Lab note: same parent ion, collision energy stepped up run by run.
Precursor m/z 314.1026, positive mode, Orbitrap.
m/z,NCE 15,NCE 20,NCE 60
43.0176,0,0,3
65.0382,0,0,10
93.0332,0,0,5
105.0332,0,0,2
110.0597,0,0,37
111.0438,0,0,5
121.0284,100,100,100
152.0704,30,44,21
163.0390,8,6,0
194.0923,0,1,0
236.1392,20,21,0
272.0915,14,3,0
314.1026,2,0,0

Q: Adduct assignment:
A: [M+H]+
Q: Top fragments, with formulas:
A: 272.0915 C15H14NO4+, 152.0704 C8H10NO2+, 121.0284 C7H5O2+, 110.0597 C6H8NO+
Q: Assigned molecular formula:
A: C17H15NO5
Q: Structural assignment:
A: CC(=O)Nc1ccc(OC(=O)c2ccccc2OC(C)=O)cc1
Q: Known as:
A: Benorilate
